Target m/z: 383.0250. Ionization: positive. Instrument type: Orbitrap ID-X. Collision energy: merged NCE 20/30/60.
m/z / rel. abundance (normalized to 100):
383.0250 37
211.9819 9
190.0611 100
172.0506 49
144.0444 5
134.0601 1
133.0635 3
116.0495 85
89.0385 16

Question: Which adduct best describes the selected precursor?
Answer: [M+H]+
Question: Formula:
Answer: C16H11BrN6O
Question: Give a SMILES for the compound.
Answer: O=C(Nc1n[nH]c2cc(Br)ccc12)c1cc(-c2cccnc2)n[nH]1
